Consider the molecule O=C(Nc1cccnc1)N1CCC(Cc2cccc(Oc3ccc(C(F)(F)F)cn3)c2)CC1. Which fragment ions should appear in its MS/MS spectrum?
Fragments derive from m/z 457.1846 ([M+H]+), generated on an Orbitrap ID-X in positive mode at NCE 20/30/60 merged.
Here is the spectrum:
# m/e	Abundance (%)	Ion
82.0649	9	C5H8N+
121.0394	100	C6H5N2O+
252.0635	8	C13H9F3NO+
278.0803	3
320.1261	2	C18H17F3NO+
337.1527	31	C18H20F3N2O+
345.1213	7	C19H16F3N2O+
363.1319	14	C19H18F3N2O2+
457.1851	10	C24H24F3N4O2+
